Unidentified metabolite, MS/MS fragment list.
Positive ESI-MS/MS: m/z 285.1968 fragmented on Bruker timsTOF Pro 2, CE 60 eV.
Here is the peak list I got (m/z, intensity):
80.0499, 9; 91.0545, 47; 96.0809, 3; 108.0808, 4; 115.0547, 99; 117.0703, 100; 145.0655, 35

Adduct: [M+H]+
Neutral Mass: 284.1889
Precursor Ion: C18H25N2O+
Fragments: 145.0655 C10H9O+; 117.0703 C9H9+; 115.0547 C9H7+; 91.0545 C7H7+; 80.0499 C5H6N+
Diagnostic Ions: 91.0545 = benzyl/tropylium
Formula: C18H24N2O
Rdbe: 8
Groups: amide, secondary amine, benzene ring, piperidine, pyrrolidine
Smiles: O=C(c1cccc2c1CCC2)N1CCCC2(CCNC2)C1
Name: 7-(2,3-dihydro-1H-indene-4-carbonyl)-2,7-diazaspiro[4.5]decane
